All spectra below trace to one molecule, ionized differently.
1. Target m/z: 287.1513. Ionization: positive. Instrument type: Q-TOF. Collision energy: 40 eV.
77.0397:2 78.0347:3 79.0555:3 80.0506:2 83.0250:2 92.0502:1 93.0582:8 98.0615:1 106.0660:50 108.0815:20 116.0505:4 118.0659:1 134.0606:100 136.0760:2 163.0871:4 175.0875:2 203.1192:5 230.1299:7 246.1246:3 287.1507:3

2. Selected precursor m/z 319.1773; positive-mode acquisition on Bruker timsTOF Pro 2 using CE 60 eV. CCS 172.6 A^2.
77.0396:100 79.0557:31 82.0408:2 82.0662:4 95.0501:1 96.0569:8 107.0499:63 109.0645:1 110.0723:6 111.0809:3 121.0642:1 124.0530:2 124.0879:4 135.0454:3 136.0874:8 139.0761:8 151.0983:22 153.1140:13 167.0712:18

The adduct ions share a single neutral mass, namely 318.1702 from 287.1513 as [M+H-CH3OH]+, 318.1700 from 319.1773 as [M+H]+.
State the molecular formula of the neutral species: C16H22N4O3. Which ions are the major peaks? from the [M+H-CH3OH]+ precursor, 230.1299 C13H16N3O+, 134.0606 C8H8NO+, 108.0815 C7H10N+, 106.0660 C7H8N+, 93.0582 C6H7N+. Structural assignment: COC(=O)c1oc(C(C)N2CCC(c3nnc[nH]3)CC2)cc1C.
